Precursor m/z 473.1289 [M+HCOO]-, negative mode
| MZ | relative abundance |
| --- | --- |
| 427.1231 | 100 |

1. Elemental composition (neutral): C24H20N4O2S
2. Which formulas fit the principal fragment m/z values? 427.1231 C24H19N4O2S-
3. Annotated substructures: amide; lactam; benzene ring; pyridine; indole
4. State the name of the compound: N-[(6-ETHYL-5-OXO-5,6-DIHYDROPYRIDO[2,3-B][1,5]BENZOTHIAZEPIN-9-YL)METHYL]-1H-INDOLE-4-CARBOXAMIDE
5. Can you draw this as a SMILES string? CCN1C(=O)c2cccnc2Sc2cc(CNC(=O)c3cccc4[nH]ccc34)ccc21
6. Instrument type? Orbitrap ID-X
7. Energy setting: 15% (normalized)
